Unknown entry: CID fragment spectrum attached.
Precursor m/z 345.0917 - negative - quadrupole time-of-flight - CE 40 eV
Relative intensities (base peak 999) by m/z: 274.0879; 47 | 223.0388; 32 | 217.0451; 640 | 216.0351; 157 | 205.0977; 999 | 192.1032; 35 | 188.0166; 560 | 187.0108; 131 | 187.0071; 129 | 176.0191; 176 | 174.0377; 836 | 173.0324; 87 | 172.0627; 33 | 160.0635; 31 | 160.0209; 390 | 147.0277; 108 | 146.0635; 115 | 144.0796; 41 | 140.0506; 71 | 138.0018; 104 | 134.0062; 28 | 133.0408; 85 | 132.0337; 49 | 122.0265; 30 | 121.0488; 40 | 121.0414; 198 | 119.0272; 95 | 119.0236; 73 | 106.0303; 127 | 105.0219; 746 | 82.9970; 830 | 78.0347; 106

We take [M-H]-, so the intact neutral weighs 345.0917 + 1.0073 = 346.0990 Da.
The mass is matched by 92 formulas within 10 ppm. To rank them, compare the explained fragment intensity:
C11H19N6O3PS +3.7 ppm, 100%
C17H18N2O4S +0.7 ppm, 97%
C12H19ClN6O2S +3.2 ppm, 96%
C10H18N8O2S2 -1.3 ppm, 95%
Fragments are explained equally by C17H18N2O4S and C11H19N6O3PS; identified formula C17H18N2O4S (+0.7 ppm, RDBE 10).
Product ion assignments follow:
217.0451 C11H9N2OS-, loss of C6H8O3
205.0977 C11H13N2O2-, loss of C6H4O2S
174.0377 C10H8NS-, loss of C7H9NO4
105.0219 C6H3NO-, loss of C11H14NO3S
82.9970 C4H3S-, loss of C13H14N2O4
The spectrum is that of 6-{[(oxolan-2-yl)methyl][(thiophen-2-yl)methyl]carbamoyl}pyridine-2-carboxylic acid, C17H18N2O4S, SMILES O=C(O)c1cccc(C(=O)N(Cc2cccs2)CC2CCCO2)n1.
Closely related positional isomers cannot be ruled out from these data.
